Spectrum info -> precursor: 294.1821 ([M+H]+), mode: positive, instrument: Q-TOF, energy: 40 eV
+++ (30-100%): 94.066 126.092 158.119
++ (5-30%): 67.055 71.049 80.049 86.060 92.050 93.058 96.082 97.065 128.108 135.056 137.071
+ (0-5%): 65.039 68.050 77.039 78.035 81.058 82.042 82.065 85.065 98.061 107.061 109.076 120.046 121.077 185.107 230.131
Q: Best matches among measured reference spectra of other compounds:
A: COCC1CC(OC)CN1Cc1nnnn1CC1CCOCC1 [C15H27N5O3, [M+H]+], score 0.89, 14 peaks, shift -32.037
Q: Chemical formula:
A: C15H23N3O3
Q: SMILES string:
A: COCC1CC(OC)CN1CC(=O)NCc1cccnc1
